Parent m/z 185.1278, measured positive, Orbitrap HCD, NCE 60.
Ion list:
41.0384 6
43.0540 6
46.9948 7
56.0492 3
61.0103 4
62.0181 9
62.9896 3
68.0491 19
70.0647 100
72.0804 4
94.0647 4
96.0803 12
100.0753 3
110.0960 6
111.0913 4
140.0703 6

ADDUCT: [M+H]+
PRECURSOR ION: C9H17N2O2+
DIAGNOSTIC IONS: 70.0647 = pyrrolinium (proline/pyrrolidine immonium)
FORMULA: C9H16N2O2
SMILES: O=C(O)C1CCCN1C1CCNC1
